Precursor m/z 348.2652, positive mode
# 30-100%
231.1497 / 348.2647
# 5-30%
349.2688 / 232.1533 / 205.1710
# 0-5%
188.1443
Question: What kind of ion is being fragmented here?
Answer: [M+H]+
Question: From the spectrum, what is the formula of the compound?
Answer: C20H33N3O2
Question: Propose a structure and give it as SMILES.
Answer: C1CCC(CNC(=O)NC(C)(CO)C(C)C)CN1Cc1ccccc1
Question: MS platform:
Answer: Bruker timsTOF Pro 2
Question: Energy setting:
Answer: 20 eV
Question: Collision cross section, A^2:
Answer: 190.5
